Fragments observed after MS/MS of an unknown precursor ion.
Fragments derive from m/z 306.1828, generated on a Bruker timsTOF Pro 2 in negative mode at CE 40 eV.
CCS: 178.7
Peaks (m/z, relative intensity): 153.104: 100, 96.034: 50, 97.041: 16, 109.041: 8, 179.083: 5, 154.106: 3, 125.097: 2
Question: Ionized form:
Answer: [M-H]-
Question: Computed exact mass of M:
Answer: 307.1896
Question: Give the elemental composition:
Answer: C16H25N3O3
Question: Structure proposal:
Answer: CC(C)Cn1[nH]c(CC(=O)NC2CC(O)C23CCC3)cc1=O
